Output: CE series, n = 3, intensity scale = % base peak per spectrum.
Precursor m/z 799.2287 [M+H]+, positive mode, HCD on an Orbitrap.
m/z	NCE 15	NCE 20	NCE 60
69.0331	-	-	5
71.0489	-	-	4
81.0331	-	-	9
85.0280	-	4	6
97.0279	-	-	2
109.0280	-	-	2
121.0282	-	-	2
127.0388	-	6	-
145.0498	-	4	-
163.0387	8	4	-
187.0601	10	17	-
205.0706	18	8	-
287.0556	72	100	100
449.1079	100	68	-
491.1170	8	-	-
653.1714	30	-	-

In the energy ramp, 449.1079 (C21H21O11+) starts as the base peak and 287.0556 (C15H11O6+) ends as it.
Q: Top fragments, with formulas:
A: 653.1714 C29H33O17+, 449.1079 C21H21O11+, 287.0556 C15H11O6+, 205.0706 C8H13O6+, 187.0601 C8H11O5+
Q: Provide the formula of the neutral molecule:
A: C35H42O21
Q: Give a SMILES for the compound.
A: CC(=O)OCC1OC(Oc2c(-c3ccc(O)cc3)oc3cc(OC4OC(CO)C(O)C(O)C4O)cc(O)c3c2=O)C(OC2OC(C)C(O)C(O)C2O)C(O)C1O
